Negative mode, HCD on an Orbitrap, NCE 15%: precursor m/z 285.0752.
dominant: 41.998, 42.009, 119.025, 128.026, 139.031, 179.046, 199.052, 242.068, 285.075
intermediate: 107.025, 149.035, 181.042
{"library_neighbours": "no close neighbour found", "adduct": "[M-H]-", "formula": "C9H11FN6O4", "fragments": "199.052 C8H8FN2O3-; 181.042 C8H6FN2O2-; 139.031 C6H4FN2O-; 128.026 C4H3FN3O-; 107.025 C5H3N2O-; 42.009 N3-; 41.998 CNO-", "diagnostic_ions": "41.998 = cyanate", "groups": "alcohol, pyrimidine, aryl fluoride", "smiles": "[N-]=[N+]=NC1C(CO)OC(n2cc(F)c(N)nc2=O)C1O"}
